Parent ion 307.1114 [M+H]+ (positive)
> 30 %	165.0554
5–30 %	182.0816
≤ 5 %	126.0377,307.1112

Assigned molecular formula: C15H18N2O3S
Output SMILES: COc1cccc(OC)c1C(=O)NC(C)c1csc(C)n1
Exam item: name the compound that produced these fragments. 2,6-dimethoxy-N-[1-(2-methyl-1,3-thiazol-4-yl)ethyl]benzamide
Instrument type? Bruker timsTOF Pro 2
Collision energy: 20 eV
Collision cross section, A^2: 168.8
